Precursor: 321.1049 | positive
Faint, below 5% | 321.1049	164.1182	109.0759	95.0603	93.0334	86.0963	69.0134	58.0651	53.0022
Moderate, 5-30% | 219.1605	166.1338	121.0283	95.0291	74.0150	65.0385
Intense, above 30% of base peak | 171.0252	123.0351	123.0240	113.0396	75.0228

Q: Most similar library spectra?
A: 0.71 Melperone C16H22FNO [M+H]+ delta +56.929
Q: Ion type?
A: [M+H]+
Q: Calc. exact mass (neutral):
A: 320.0972
Q: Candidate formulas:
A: C11H20N4O3S2 (-0.2 ppm), C10H22ClFN2O4S (+1.1 ppm), C16H14F2N2O3 (+1.2 ppm), C10H20Cl2F2N4O (-1.9 ppm), C11H15ClF2N6O (+3.8 ppm); 34 CHNOPSFCl formulas within 5 ppm
Q: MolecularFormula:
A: C16H14F2N2O3
Q: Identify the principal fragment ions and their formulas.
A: 171.0252 C8H5F2O2+; 123.0240 C7H4FO+; 75.0228 C6H3+
Q: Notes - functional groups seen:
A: amide, benzene ring, pyridine
Q: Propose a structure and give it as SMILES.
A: CC1CN(C(=O)c2ccccc2OC(F)F)c2cccnc2O1
Q: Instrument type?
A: Orbitrap ID-X, MSn scans merged into one pseudo-MS2
Q: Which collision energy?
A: NCE 20/30/40/60 merged
